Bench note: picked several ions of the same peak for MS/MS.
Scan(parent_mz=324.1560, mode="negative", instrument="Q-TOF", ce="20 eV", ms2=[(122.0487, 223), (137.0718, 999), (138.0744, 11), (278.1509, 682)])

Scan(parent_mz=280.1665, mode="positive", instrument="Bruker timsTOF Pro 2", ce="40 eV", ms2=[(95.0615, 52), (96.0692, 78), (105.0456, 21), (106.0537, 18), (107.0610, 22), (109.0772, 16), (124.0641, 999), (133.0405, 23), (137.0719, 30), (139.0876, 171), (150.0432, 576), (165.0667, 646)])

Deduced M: 279.1578 from 324.1560 as [M+HCOO]-; 279.1592 from 280.1665 as [M+H]+.
{"formula": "C14H21N3O3", "fragments": "from the [M+H]+ precursor, 165.0667 C8H9N2O2+, 150.0432 C7H6N2O2+, 139.0876 C7H11N2O+, 124.0641 C6H8N2O+, 96.0692 C5H8N2+", "smiles": "COc1ncc(C)cc1NC(=O)NC1(C)CCOCC1"}
